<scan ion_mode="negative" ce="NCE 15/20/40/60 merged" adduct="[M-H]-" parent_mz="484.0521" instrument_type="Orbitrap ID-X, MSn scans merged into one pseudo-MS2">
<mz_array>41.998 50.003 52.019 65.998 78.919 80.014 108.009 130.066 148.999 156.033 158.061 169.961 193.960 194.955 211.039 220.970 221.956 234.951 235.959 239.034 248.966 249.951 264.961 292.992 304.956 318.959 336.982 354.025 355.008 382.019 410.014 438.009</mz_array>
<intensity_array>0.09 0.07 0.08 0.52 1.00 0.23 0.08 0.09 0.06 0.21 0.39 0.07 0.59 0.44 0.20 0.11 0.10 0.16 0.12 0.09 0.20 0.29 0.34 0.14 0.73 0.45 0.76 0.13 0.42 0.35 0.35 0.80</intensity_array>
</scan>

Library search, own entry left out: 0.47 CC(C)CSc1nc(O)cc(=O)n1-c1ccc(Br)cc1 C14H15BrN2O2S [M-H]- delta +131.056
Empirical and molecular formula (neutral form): C22H20BrN3O5
Can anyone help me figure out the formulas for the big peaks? 438.009 C20H13BrN3O4-; 410.014 C19H13BrN3O3-; 382.019 C18H13BrN3O2-; 336.982 C13H10BrN2O4-; 304.956 C12H6BrN2O3-; 264.961 C10H6BrN2O2-; 78.919 Br-; 65.998 C3NO-
What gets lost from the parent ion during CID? C2H6O (ethanol) to 438.009
Which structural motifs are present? ester; amide; benzene ring; aryl bromide
Canonical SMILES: c1ccc(CNC(=O)COc2cc(=O)n(-c3cccc(Br)c3)nc2C(=O)OCC)cc1
